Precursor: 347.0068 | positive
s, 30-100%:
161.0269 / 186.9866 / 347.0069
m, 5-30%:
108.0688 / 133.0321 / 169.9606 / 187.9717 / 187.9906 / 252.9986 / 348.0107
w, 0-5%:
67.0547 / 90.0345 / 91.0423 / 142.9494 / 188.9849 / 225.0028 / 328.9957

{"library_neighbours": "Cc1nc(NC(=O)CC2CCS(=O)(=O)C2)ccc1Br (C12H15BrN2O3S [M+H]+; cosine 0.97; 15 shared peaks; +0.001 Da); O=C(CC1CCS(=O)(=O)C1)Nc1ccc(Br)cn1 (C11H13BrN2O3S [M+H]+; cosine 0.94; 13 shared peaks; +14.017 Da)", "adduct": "[M+H]+", "formula": "C12H15BrN2O3S", "smiles": "Cc1cc(NC(=O)CC2CCS(=O)(=O)C2)ncc1Br", "instrument": "Bruker timsTOF Pro 2", "collision_energy": "stepped 20/40/60 eV", "ccs": "168.9"}
